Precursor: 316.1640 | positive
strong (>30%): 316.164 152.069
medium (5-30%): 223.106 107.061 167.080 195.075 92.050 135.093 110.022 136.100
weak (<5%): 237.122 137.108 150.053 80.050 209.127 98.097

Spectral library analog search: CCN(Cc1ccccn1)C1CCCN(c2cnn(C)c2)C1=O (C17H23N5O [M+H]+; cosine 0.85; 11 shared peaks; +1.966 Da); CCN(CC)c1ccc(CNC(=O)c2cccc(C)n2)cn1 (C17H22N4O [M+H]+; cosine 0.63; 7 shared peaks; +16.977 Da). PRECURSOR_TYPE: [M+H]+. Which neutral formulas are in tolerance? C15H20F3N3O (+2.8 ppm), C15H23F2N3S (-4.3 ppm), C13H25N5S2 (+5.0 ppm), C12H24F3N3OS (-7.9 ppm); 31 CHNOPSFCl formulas within 10 ppm. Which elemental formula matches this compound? C15H20F3N3O. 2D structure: CCN(Cc1ccccn1)C1CCCN(CC(F)(F)F)C1=O. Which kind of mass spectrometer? Bruker timsTOF Pro 2. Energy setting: 20/40/60 eV combined. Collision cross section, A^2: 164.8.
